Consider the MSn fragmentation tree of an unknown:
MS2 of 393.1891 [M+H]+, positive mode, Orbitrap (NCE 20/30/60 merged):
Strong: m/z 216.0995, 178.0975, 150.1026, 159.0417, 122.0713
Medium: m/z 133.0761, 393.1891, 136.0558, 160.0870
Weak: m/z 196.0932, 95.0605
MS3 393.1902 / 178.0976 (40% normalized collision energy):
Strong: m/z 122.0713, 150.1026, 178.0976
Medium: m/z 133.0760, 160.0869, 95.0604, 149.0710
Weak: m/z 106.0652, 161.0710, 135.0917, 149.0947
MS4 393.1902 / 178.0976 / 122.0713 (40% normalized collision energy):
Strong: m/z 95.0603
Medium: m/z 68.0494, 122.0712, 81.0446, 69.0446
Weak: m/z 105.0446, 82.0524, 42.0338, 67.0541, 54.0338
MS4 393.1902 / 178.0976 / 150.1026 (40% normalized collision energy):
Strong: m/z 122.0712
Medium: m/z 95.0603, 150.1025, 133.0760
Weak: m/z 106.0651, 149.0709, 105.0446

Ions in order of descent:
C20H24F3N4O+, minus C11H12F3N gives C9H12N3O+, minus C3H4O gives C6H8N3+
C20H24F3N4O+, minus C11H12F3N gives C9H12N3O+, minus CO gives C8H12N3+
- Give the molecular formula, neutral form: C20H23F3N4O
- Tentative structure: NCC1CCCn2ncc(C(=O)N(Cc3ccccc3C(F)(F)F)C3CC3)c21
